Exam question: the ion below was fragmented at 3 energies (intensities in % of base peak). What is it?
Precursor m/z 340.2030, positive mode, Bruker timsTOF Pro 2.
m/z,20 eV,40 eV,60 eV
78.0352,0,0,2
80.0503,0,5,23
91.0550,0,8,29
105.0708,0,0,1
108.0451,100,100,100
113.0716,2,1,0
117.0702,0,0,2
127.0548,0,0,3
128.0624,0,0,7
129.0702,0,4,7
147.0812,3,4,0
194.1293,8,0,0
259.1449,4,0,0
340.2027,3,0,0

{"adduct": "[M+H]+", "fragments": "108.0451 C6H6NO+; 91.0550 C7H7+; 80.0503 C5H6N+", "formula": "C20H25N3O2", "smiles": "c1cccc(CCCC(=O)N2CCN(C(=O)c3cccn3C)CC2)c1"}
